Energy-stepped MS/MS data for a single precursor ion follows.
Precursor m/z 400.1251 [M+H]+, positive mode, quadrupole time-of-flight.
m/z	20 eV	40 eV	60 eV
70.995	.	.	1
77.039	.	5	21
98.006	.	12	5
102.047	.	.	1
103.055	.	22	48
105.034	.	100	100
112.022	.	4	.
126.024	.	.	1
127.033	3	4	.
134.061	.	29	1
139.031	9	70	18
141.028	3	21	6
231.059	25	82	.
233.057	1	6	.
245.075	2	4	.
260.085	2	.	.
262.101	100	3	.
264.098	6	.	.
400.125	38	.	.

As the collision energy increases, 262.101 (C13H16N3OS+) gives way to 105.034 (C7H5O+) as the dominant ion.
formula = C21H22ClN3OS
smiles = CC(c1ccccc1Cl)N(C)Cc1csc(CNC(=O)c2ccccc2)n1
name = N-{[4-({[1-(2-chlorophenyl)ethyl](methyl)amino}methyl)-1,3-thiazol-2-yl]methyl}benzamide
